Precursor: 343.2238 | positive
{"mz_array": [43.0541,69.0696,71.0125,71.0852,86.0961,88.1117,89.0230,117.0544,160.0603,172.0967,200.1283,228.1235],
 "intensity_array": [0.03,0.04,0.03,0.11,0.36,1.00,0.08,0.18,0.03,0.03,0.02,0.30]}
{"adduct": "[M+H]+", "candidate_formulas": "C14H31FN2O6 (-0.3 ppm), C18H34N2S2 (+0.5 ppm), C10H28ClFN10 (-1.7 ppm), C13H26F4N6 (+3.0 ppm), C17H30N2O5 (+3.1 ppm); 12 CHNOPSFCl formulas within 5 ppm", "formula": "C17H30N2O5", "precursor_ion": "C17H31N2O5+", "fragments": "228.1235 C11H18NO4+; 117.0544 C5H9O3+; 89.0230 C3H5O3+; 88.1117 C5H14N+; 86.0961 C5H12N+; 71.0852 C5H11+; 71.0125 C3H3O2+; 69.0696 C5H9+", "groups": "ester, amide, epoxide", "name": "Aloxistatin", "smiles": "CCOC(=O)C1OC1C(=O)NC(CC(C)C)C(=O)NCCC(C)C", "instrument": "Orbitrap ID-X", "collision_energy": "30% (normalized)"}
